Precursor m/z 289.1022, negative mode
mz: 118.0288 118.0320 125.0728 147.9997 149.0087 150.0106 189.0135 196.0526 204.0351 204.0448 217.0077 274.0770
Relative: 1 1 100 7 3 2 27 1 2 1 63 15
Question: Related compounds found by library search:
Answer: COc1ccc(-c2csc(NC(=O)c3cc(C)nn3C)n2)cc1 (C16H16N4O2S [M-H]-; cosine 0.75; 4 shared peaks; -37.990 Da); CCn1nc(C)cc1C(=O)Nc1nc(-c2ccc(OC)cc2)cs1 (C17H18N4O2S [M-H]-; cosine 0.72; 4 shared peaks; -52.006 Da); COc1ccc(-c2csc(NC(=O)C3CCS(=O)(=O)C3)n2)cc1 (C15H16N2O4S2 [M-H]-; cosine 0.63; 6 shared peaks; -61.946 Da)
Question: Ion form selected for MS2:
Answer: [M-H]-
Question: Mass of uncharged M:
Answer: 290.1089
Question: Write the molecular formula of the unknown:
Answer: C15H18N2O2S
Question: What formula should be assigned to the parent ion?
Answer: C15H17N2O2S-
Question: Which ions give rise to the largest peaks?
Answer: 274.0770 C14H14N2O2S-; 217.0077 C10H5N2O2S-; 189.0135 C9H5N2OS-
Question: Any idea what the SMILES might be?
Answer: s1cc(-c2ccc(OC)cc2)nc1NC(=O)C(C)(C)C
Question: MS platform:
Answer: Bruker timsTOF Pro 2
Question: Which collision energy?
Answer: 40 eV
Question: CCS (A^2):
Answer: 177.3
